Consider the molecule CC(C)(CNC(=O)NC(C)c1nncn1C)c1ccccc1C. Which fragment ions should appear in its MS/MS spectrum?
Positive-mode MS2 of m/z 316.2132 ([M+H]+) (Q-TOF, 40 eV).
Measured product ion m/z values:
BIG PEAKS (>30%) at m/z 84.0560 110.0721.
MID-SIZE PEAKS (5-30%) at m/z 105.0708 127.0985 153.0781.
Collision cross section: 170.4
